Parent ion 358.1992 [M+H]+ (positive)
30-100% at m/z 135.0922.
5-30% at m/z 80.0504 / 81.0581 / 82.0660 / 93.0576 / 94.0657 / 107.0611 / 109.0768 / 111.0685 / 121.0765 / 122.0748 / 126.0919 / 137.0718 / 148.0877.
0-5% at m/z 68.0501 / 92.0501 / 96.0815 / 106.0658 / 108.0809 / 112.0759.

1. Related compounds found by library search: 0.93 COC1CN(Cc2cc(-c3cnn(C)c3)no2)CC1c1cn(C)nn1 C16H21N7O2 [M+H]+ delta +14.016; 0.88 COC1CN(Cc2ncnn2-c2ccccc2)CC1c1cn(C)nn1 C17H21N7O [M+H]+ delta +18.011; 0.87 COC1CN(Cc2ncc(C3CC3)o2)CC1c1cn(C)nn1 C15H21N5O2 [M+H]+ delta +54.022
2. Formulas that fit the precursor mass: C17H23N7O2 (+1.7 ppm), C21H27NO4 (-5.8 ppm), C14H24F5N5 (-9.1 ppm); 43 CHNOPSFCl formulas within 10 ppm
3. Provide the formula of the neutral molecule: C17H23N7O2
4. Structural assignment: COC1CN(Cc2cc(-c3cnn(C)c3C)no2)CC1c1cn(C)nn1
5. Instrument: Bruker timsTOF Pro 2
6. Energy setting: 60 eV
7. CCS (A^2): 194.0
